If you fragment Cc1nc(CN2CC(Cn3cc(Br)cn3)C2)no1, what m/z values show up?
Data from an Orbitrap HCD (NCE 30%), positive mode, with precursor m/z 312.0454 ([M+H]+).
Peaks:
strong (>30%): 228.0129 [C8H11BrN3+]
medium (5-30%): 312.0453 [C11H15BrN5O+] 270.0347 [C9H13BrN5+] 241.0081 198.9864 [C7H8BrN2+] 126.0660 [C5H8N3O+] 124.0867 [C6H10N3+] 84.0555 [C3H6N3+]
